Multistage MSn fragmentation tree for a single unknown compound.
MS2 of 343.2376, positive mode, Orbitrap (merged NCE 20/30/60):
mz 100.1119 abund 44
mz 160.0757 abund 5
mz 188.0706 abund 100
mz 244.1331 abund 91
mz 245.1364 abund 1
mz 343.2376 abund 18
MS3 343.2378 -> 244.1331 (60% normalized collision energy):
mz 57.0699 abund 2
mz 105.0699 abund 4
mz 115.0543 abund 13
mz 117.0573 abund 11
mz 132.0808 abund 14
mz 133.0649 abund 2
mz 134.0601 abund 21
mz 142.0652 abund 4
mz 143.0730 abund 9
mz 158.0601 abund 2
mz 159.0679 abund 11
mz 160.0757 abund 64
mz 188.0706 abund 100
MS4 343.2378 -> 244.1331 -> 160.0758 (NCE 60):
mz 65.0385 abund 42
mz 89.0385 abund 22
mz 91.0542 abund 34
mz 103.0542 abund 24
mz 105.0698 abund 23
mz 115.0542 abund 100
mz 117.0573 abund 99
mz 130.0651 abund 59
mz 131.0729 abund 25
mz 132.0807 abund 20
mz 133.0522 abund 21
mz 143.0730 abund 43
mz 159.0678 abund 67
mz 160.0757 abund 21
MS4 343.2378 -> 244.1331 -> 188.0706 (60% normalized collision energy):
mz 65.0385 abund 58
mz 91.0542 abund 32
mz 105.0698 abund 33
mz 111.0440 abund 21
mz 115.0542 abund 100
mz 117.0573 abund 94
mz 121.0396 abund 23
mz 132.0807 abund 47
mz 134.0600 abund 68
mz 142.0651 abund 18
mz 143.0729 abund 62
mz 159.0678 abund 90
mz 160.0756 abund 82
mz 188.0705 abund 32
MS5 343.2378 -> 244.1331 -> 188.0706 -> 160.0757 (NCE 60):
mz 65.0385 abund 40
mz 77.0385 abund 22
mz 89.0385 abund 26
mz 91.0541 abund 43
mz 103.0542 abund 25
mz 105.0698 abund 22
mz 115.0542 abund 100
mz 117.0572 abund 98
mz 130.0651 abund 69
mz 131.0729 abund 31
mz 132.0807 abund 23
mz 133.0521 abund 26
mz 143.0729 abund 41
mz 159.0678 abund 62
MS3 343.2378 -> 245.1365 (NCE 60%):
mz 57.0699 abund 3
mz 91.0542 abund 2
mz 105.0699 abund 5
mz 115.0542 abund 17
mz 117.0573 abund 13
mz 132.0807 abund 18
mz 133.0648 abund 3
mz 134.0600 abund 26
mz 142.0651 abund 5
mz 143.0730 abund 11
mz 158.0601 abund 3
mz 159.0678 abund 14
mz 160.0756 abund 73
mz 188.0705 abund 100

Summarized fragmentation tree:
C21H31N2O2+ -(C6H13N)-> C15H18NO2+ -(C5H8O)-> C10H10NO+
C21H31N2O2+ -(C6H13N)-> C15H18NO2+ -(C4H8)-> C11H10NO2+ -(CO)-> C10H10NO+
Precursor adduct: [M+H]+. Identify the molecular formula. C21H30N2O2. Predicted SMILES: Cc1[nH]c2ccc(OCC(C)C)cc2c(=O)c1CN1CCC(C)CC1.
